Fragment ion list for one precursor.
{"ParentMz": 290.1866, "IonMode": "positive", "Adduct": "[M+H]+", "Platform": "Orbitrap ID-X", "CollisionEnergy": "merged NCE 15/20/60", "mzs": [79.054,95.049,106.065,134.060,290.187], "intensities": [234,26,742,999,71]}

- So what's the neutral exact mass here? 289.1790
- Ion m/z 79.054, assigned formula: C6H7+
- MolecularFormula: C16H23N3O2
- Canonical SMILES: CC(=O)N1CCC(CNC(=O)c2cc[nH]c2C2CC2)CC1
